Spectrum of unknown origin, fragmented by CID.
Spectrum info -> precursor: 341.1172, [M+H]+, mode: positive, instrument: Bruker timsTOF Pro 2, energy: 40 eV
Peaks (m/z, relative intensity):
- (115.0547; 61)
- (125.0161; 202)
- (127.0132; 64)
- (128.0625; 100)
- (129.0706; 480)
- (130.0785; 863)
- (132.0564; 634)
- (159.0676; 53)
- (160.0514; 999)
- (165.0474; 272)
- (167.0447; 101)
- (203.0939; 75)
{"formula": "C18H17ClN4O", "smiles": "Cc1nc2nccc(C(=O)NC3CC(c4ccc(Cl)cc4)C3)c2[nH]1", "name": "2-methyl-N-[(1r,3r)-3-(4-chlorophenyl)cyclobutyl]-3H-imidazo[4,5-b]pyridine-7-carboxamide"}
